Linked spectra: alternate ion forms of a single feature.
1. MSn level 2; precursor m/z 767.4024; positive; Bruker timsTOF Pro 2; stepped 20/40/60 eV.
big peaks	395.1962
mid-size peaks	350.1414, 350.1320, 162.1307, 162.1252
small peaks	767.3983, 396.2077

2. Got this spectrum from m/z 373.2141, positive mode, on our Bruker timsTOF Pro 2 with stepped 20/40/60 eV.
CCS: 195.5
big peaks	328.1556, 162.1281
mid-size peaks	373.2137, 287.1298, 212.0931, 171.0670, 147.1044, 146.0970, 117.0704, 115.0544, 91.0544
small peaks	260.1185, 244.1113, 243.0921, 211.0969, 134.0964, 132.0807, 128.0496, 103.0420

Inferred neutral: 372.2066 from 767.4024 as [2M+Na]+, 372.2068 from 373.2141 as [M+H]+
formula: C22H24N6
fragments: from the [M+H]+ precursor, 328.1556 C20H18N5+, 162.1281 C11H16N+, 147.1044 C10H13N+, 146.0970 C10H12N+, 115.0544 C9H7+
smiles: CC(Nc1cc(-c2ccccc2)nc2ncnn12)C(c1ccccc1)N(C)C
